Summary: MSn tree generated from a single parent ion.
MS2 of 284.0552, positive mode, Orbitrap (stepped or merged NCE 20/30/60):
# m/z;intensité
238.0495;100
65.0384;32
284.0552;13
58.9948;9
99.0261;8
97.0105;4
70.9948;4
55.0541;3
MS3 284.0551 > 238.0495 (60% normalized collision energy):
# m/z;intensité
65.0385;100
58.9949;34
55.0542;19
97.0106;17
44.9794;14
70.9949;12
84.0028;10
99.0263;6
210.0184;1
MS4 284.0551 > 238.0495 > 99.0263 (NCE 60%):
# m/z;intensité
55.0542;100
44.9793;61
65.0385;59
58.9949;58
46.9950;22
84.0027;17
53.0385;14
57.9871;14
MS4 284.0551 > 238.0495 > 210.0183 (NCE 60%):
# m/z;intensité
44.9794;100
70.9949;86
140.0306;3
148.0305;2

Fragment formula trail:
C13H12F2NO2S+ -(CH2O2)-> C12H10F2NS+ -(C2H4)-> C10H6F2NS+
Adduct	[M+H]+
Formula	C13H11F2NO2S
Smiles	CC(C)(C(=O)O)c1csc(-c2cc(F)ccc2F)n1
Name	2-[2-(2,5-difluorophenyl)-1,3-thiazol-4-yl]-2-methylpropanoic acid
